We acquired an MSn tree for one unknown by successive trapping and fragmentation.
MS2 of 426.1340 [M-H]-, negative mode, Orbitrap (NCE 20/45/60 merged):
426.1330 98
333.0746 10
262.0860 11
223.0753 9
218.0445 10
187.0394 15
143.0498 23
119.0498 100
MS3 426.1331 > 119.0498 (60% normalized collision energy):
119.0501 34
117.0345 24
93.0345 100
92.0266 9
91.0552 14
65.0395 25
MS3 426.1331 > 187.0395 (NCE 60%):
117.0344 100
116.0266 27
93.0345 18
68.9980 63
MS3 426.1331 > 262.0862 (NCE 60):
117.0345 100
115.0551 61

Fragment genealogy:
C26H20NO5- -(C18H13NO4)-> C8H7O-
C26H20NO5- -(C15H13NO2)-> C11H7O3-
C26H20NO5- -(C9H8O3)-> C17H12NO2-
Predicted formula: C26H21NO5
Q: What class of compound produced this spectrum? Diarylheptanoids / Linear diarylheptanoids
Enter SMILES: O=C(C=Cc1ccc(O)cc1)C(C(=O)C=Cc1ccc(O)cc1)C(=O)Nc1ccccc1
Best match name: CMC2.24
